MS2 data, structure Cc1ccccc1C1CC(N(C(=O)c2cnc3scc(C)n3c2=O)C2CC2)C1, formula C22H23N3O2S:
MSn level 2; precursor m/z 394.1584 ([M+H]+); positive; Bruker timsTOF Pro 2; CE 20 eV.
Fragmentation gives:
(145.1018;0.07) C11H13+, (193.0075;1.00) C8H5N2O2S+, (250.0653;0.05), (394.1598;0.10) C22H24N3O2S+
